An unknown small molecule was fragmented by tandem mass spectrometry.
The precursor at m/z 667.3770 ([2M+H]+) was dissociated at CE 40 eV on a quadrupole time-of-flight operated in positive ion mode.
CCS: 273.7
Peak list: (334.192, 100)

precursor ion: C42H47N6O2+
formula: C21H23N3O
rdbe: 12
groups: amide, benzene ring, pyridine, pyrrolidine
smiles: CC1(C)C(c2ccccc2)CCN1C(=O)Cc1c[nH]c2ncccc12
